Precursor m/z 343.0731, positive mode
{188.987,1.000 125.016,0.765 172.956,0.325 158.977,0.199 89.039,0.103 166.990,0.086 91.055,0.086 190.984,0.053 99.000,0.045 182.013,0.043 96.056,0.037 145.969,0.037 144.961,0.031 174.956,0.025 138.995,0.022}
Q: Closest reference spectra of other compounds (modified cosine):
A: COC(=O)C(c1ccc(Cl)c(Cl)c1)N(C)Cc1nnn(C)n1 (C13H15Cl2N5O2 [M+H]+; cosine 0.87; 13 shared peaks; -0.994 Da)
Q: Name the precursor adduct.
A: [M+H]+
Q: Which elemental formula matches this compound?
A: C14H16Cl2N4O2
Q: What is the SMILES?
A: COC(=O)C(c1ccc(Cl)c(Cl)c1)N(C)Cc1ncnn1C
Q: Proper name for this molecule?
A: methyl 2-(3,4-dichlorophenyl)-2-{methyl[(1-methyl-1H-1,2,4-triazol-5-yl)methyl]amino}acetate
Q: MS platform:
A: Bruker timsTOF Pro 2
Q: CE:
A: 60 eV
Q: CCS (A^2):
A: 174.8
